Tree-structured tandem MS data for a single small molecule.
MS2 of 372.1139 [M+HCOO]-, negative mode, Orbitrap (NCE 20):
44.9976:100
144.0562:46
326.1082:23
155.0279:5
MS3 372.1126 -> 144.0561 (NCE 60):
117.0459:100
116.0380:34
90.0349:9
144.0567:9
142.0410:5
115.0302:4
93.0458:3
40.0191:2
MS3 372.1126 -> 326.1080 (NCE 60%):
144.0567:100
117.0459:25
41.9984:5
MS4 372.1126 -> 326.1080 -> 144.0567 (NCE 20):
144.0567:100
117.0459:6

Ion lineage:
C17H18N5O3S- -(CH2O2)-> C16H16N5OS- -(C8H10N2OS)-> C8H6N3-
Molecular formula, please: C16H17N5OS. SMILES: O=C(NCCn1cc(-c2ccncc2)cn1)NCc1cccs1. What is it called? 3-{2-[4-(pyridin-4-yl)-1H-pyrazol-1-yl]ethyl}-1-[(thiophen-2-yl)methyl]urea.
